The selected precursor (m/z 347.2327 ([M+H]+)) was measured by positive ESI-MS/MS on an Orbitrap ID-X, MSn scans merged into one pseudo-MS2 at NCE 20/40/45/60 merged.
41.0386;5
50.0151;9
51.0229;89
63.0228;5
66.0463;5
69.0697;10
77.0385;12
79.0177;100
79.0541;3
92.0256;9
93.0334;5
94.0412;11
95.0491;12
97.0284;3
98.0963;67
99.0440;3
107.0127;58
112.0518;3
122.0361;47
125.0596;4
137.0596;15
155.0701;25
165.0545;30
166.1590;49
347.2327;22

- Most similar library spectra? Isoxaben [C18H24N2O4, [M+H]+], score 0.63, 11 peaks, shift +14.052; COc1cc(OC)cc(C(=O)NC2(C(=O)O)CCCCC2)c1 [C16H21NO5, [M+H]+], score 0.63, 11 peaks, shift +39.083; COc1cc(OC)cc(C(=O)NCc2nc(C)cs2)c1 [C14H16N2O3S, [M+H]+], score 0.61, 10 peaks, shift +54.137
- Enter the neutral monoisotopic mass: 346.2256
- Neutral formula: C20H30N2O3
- Exercise: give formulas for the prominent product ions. 166.1590 C11H20N+; 122.0361 C7H6O2+; 98.0963 C6H12N+; 79.0177 C5H3O+; 51.0229 C4H3+
- Telltale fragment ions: 77.0385 = phenyl
- 2D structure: COc1cc(OC)cc(C(=O)NCC2CCN(C3CCCC3)CC2)c1
